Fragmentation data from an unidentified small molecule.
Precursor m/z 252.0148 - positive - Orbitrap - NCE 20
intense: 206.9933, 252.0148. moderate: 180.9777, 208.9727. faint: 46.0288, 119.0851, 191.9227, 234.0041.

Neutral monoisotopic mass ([M+H]+): 252.0148 - 1.0073 = 251.0075 Da
Taking C11H9NO2S2 from the 12 candidates at 5 ppm (+0.2 ppm error, RDBE 8).
Proposed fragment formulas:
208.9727 C9H5O2S2+, loss of C2H5N
206.9933 C10H7OS2+, loss of formamide (or NH3 + CO) (CH3NO)
180.9777 C8H5OS2+, loss of C3H5NO
Superclass/class: Benzothiophenes / 1-benzothiophenes
Identified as kb NB 142-70 (C11H9NO2S2); SMILES: O=C1NCCSc2c1sc1ccc(O)cc21
